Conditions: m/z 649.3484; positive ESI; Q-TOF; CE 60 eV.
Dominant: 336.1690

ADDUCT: [2M+Na]+
FORMULA: C18H23N3O2
